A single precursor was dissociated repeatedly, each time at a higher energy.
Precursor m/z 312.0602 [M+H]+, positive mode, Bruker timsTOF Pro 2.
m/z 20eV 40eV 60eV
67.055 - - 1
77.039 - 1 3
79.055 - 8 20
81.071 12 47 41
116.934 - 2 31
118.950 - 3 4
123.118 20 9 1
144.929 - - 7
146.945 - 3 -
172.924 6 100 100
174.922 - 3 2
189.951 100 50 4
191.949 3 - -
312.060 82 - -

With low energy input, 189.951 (C5H5BrNO2+) is the prominent product ion; with high energy input, 172.924 (C5H2BrO2+) is.
fragments	189.951 C5H5BrNO2+; 172.924 C5H2BrO2+; 123.118 C9H15+; 116.934 C3H2Br+; 81.071 C6H9+; 79.055 C6H7+
formula	C14H18BrNO2
smiles	CC(NC(=O)c1ccc(Br)o1)C1CC2CCC1C2
name	N-(1-{bicyclo[2.2.1]heptan-2-yl}ethyl)-5-bromofuran-2-carboxamide
